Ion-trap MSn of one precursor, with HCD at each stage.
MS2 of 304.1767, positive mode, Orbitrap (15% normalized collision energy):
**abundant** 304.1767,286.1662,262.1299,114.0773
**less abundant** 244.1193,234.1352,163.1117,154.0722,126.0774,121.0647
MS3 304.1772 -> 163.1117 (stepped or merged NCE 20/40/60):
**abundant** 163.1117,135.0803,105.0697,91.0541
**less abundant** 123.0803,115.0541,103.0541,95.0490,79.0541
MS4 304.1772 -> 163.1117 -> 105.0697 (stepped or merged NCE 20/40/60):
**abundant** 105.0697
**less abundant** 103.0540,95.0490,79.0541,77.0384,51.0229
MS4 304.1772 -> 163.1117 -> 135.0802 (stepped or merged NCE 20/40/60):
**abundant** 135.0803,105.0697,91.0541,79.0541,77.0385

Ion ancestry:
C15H22N5O2+ -(C4H7N5O)-> C11H15O+ -(C3H6O)-> C8H9+
C15H22N5O2+ -(C4H7N5O)-> C11H15O+ -(C2H4)-> C9H11O+
{"adduct": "[M+H]+", "formula": "C15H21N5O2", "smiles": "CCn1nnc(NC(=O)COc2cc(C)ccc2C(C)C)n1"}
